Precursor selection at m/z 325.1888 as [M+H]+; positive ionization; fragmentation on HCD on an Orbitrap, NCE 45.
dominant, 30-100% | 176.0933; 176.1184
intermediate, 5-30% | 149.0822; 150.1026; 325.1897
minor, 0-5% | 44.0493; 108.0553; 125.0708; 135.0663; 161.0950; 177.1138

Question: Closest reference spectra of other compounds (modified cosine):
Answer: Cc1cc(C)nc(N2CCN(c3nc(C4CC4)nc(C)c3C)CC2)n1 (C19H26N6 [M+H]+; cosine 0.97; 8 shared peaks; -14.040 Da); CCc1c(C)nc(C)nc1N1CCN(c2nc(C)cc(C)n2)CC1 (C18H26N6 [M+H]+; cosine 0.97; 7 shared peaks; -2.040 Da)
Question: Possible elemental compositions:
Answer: C16H20N8 (+1.3 ppm), C12H25FN4O5 (+1.9 ppm), C15H24F4N2O (-2.9 ppm), C12H28N4O4S (-4.9 ppm); 12 CHNOPSFCl formulas within 5 ppm
Question: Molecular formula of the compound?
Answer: C16H20N8
Question: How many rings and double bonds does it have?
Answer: 11
Question: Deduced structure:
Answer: c1nc(N2CCN(c3nc(C)cc(C)n3)CC2)c2c(n1)ncn2C
